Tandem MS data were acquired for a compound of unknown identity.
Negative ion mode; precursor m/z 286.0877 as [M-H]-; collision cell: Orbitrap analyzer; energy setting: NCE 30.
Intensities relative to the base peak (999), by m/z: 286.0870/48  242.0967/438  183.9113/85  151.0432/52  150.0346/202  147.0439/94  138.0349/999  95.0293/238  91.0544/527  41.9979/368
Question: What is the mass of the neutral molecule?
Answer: 287.0958
Question: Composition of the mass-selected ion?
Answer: C16H13FNO3-
Question: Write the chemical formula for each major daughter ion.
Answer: 242.0967 C15H13FNO-, 147.0439 C9H7O2-, 95.0293 C6H4F-, 91.0544 C7H7-, 41.9979 CNO-
Question: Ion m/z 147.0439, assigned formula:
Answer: C9H7O2-
Question: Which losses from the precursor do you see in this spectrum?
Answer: CO2 (carbon dioxide) to 242.0967
Question: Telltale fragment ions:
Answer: 41.9979 = cyanate
Question: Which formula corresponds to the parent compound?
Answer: C16H14FNO3
Question: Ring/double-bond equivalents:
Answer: 10
Question: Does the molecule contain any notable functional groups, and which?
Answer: carboxylic acid, amide, benzene ring, aryl fluoride
Question: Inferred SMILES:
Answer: O=C(NC(Cc1ccccc1)C(=O)O)c1ccc(F)cc1
